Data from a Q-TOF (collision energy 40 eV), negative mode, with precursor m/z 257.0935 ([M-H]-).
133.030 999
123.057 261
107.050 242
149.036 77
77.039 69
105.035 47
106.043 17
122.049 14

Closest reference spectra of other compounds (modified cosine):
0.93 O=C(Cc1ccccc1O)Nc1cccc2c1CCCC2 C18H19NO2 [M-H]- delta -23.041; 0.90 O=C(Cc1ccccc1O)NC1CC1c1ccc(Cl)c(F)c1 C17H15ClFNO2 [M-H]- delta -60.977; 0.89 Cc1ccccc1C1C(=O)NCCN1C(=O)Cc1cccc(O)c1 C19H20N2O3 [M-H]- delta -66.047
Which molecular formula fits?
C14H14N2O3
Label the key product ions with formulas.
133.030 C8H5O2-, 123.057 C6H7N2O-, 107.050 C7H7O-
What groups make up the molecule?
amide; phenol; benzene ring; pyridine
Predicted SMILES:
c1[nH]c(=O)c(C)cc1NC(=O)Cc1ccccc1O
